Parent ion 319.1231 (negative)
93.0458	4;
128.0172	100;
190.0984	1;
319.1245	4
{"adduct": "[M-H]-", "neutral_mass": "320.1307", "candidate_formulas": "C15H20N4O2S (-1.0 ppm), C12H18F2N4O4 (+2.4 ppm), C16H21N2O3P (+4.4 ppm), C18H16N4O2 (+9.5 ppm); 47 CHNOPSFCl formulas within 10 ppm", "formula": "C15H20N4O2S", "fragments": "128.0172 C5H6NOS-, 93.0458 C5H5N2-", "smiles": "c1(C)sc(=O)n(CCC(=O)NCCNc2ccccn2)c1C", "instrument": "Bruker timsTOF Pro 2", "collision_energy": "stepped 20/40/60 eV", "ccs": "171.2"}
